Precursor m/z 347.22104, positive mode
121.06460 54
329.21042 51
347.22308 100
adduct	[M+H]+
formula	C21H30O4
class	Lipids and lipid-like molecules > Steroids and steroid derivatives > Hydroxysteroids
np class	Terpenoids / Steroids / Pregnane steroids
name	Corticosterone
smiles	CC12CCC(=O)C=C1CCC1C2C(O)CC2(C)C(C(=O)CO)CCC12
main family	Hominidae
instrument	Orbitrap ID-X
collision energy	NCE 20%
